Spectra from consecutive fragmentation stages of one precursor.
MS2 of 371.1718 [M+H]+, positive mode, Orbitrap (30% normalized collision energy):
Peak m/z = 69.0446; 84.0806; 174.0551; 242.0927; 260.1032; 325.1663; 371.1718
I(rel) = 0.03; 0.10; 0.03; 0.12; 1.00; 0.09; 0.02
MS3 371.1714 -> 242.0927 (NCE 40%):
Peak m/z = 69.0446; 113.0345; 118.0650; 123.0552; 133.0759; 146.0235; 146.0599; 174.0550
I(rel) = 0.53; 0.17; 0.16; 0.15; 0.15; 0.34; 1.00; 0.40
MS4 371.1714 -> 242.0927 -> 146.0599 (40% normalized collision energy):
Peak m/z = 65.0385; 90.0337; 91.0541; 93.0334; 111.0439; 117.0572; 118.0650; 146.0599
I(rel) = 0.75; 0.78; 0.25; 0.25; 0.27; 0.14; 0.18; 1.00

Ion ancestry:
C19H23N4O4+ -(C6H11NO2)-> C13H12N3O2+ -(C4H4N2O)-> C9H8NO+
{"formula": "C19H22N4O4", "smiles": "O=C(CCn1ccnc1)Nc1cccc(C(=O)N2CCCCC2C(=O)O)c1"}
